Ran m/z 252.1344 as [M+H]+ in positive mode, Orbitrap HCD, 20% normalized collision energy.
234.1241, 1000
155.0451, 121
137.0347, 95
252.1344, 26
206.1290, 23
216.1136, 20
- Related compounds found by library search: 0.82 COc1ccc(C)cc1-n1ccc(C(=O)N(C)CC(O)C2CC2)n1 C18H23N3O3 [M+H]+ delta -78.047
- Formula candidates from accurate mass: C12H17N3O3 (+0.5 ppm), C10H19F2N3S (+1.4 ppm), C9H18FN3O4 (-4.0 ppm); 4 CHNOPSFCl formulas within 5 ppm
- Assigned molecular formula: C12H17N3O3
- What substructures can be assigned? carboxylic acid, amide, piperidine, pyrazole
- Enter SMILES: CC1CCN(C(=O)c2c(C(=O)O)cnn2C)CC1
